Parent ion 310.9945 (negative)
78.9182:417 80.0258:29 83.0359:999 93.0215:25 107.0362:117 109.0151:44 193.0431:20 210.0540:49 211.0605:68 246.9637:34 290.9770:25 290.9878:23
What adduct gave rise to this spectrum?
[M-H]-
Which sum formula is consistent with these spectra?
C11H10BrFN4O
Which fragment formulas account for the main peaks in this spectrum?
107.0362 C4H3N4-, 83.0359 C2H3N4-, 78.9182 Br-
Which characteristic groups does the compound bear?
amide, benzene ring, aryl fluoride, aryl bromide
Structure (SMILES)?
O=C(CCc1ccc(Br)cc1F)Nc1nnc[nH]1
Which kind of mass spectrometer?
Bruker timsTOF Pro 2
Which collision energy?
40 eV
Collision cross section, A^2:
243.0
